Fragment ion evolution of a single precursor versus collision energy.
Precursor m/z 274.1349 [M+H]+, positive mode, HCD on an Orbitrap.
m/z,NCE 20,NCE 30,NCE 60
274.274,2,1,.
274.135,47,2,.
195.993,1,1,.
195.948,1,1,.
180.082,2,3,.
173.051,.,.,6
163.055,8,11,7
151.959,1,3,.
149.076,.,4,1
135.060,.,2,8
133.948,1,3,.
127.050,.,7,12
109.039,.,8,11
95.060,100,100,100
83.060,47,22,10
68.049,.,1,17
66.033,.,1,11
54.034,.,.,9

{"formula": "C15H16FN3O", "smiles": "Cc1[nH]ncc1CNC(=O)C1CC1c1ccc(F)cc1"}
